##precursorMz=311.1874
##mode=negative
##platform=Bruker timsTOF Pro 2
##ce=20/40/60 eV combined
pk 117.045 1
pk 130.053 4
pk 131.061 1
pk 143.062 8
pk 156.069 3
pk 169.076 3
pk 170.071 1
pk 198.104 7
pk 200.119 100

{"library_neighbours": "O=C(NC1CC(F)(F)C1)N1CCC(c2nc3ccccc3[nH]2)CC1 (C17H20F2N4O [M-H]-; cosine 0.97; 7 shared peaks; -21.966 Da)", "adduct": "[M-H]-", "neutral_mass": "312.1950", "formula": "C18H24N4O", "name": "4-(1H-1,3-benzodiazol-2-yl)-N-(cyclobutylmethyl)piperidine-1-carboxamide", "smiles": "O=C(NCC1CCC1)N1CCC(c2nc3ccccc3[nH]2)CC1"}
